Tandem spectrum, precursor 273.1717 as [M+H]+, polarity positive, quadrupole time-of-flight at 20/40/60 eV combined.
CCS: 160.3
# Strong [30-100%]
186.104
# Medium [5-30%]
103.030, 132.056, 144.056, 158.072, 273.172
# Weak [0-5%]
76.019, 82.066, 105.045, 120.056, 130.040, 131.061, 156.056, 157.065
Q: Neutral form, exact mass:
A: 272.1637
Q: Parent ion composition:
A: C15H21N4O+
Q: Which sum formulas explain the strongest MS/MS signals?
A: 186.104 C11H12N3+, 158.072 C9H8N3+, 144.056 C8H6N3+, 132.056 C7H6N3+, 103.030 C6H3N2+
Q: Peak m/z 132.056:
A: C7H6N3+
Q: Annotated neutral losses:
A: C4H9NO (morpholine) to 186.104
Q: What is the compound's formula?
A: C15H20N4O
Q: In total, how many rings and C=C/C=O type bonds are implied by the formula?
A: 8
Q: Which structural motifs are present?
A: tertiary amine, aniline nitrogen, nitrile, pyridine, morpholine, pyrrolidine
Q: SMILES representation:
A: c1(C#N)cccc(N2CCCC2CN2CCOCC2)n1
